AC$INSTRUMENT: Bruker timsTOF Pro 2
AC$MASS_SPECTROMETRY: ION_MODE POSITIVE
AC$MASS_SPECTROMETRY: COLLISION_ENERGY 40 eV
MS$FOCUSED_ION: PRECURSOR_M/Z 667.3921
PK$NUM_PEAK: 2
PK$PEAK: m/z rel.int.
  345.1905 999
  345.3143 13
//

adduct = [2M+Na]+
formula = C16H26N4O3
